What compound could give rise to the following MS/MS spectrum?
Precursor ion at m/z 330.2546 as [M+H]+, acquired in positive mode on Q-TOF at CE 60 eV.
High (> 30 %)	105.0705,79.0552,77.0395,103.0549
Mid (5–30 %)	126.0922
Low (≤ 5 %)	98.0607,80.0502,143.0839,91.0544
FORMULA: C20H31N3O
SMILES: CNC(=O)C1CCCN(Cc2cccc(CN3CCCCC3)c2)C1
